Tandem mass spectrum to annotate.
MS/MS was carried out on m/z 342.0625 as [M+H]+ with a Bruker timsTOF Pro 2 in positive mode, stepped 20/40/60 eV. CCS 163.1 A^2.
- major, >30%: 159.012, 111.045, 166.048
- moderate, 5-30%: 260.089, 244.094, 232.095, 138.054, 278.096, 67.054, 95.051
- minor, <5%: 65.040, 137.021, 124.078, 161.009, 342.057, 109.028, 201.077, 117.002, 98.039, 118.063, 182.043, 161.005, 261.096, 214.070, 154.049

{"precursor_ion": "C12H15F3NO5S+", "fragments": "166.048 C6H7F3NO+; 137.021 C5H4F3O+; 67.054 C5H7+", "formula": "C12H14F3NO5S", "rdbe": "5", "smiles": "FC(F)(F)C1CN(S(=O)(=O)c2cc(C)oc2C)CC1C(=O)O", "name": "(3S,4S)-1-[(2,5-dimethylfuran-3-yl)sulfonyl]-4-(trifluoromethyl)pyrrolidine-3-carboxylic acid"}
